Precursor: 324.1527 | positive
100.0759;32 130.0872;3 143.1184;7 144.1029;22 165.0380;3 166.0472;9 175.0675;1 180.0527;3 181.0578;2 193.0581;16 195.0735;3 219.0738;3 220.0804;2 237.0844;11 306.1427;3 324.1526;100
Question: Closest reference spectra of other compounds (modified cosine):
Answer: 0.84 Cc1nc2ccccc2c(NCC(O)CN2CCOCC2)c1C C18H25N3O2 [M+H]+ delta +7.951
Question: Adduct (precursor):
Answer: [M+H]+
Question: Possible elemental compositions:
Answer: C18H23ClFNO (+0.6 ppm), C16H19F2N3O2 (+2.8 ppm), C10H21F4N3O4 (-4.3 ppm), C14H27FNO2PS (-9.3 ppm); 35 CHNOPSFCl formulas within 10 ppm
Question: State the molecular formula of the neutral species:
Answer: C16H19F2N3O2
Question: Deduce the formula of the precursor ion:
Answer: C16H20F2N3O2+
Question: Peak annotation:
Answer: 237.0844 C12H11F2N2O+, 193.0581 C10H7F2N2+, 166.0472 C9H6F2N+, 144.1029 C7H14NO2+, 100.0759 C5H10NO+
Question: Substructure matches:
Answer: alcohol, tertiary amine, benzene ring, pyridine, morpholine, aryl fluoride
Question: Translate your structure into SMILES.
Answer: OC(CNc1ccnc2c(F)ccc(F)c12)CN1CCOCC1
Question: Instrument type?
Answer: Bruker timsTOF Pro 2
Question: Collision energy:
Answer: stepped 20/40/60 eV
Question: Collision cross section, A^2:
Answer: 175.1
